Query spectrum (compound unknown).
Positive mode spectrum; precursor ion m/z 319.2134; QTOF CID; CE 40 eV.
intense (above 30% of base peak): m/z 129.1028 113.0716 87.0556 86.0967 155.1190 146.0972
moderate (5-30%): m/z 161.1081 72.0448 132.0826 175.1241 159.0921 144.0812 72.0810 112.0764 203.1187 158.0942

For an [M+H]+ ion, the uncharged species has mass 319.2134 - 1.0073 = 318.2061 Da.
Neutral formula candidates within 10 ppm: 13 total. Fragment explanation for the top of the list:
C17H26N4O2 +1.7 ppm, 100%
C14H27FN4O3 -1.9 ppm, 80%
C15H31N2O3P -3.5 ppm, 78%
C10H23FN10O +6.6 ppm, 83%
C14H30N4O2S -8.9 ppm, 78%
C17H26N4O2 explains m/z 158.0942 as C6H12N3O2+, a fragment for which C10H23FN10O has no subformula.
Final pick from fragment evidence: C17H26N4O2, at +1.7 ppm, RDBE 7.
Going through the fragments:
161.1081 C10H13N2+, loss of C7H14N2O2
155.1190 C8H15N2O+, loss of C9H12N2O
146.0972 C10H12N+, loss of C7H15N3O2
129.1028 C6H13N2O+, loss of C11H14N2O
113.0716 C5H9N2O+, loss of C12H18N2O
87.0556 C3H7N2O+, loss of C14H20N2O
86.0967 C5H12N+, loss of C12H15N3O2
Proposed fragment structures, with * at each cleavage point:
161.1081 *NCCN1CCc2ccccc21
155.1190 *CCNC(=O)CN(C*)C(C)C
146.0972 *CCN1CCc2ccccc21
129.1028 *CN(CC(N)=O)C(C)C
We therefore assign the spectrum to CC(C)N(CC(N)=O)CC(=O)NCCN1CCc2ccccc21, a compound of formula C17H26N4O2.
